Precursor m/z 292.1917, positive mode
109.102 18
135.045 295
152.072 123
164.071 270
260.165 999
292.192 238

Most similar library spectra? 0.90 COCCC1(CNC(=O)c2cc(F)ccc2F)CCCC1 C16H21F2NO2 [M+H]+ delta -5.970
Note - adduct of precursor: [M+H]+
Possible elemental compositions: C14H26FNO4 (-0.6 ppm), C17H25NO3 (+3.4 ppm), C12H26ClN5O (+6.3 ppm), C14H29NO3S (-8.2 ppm), C12H23F2N5O (-9.1 ppm); 10 CHNOPSFCl formulas within 10 ppm
Candidate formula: C17H25NO3
Which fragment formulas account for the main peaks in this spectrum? 260.165 C16H22NO2+; 164.071 C9H10NO2+; 152.072 C8H10NO2+; 135.045 C8H7O2+
Can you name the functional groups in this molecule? amide; methoxy; furan
Proposed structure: c12c(coc1C(=O)NCC1(C)CCC(OC)CC1)CCC2
Instrument: Bruker timsTOF Pro 2
Energy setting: 20 eV
Collision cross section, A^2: 170.6
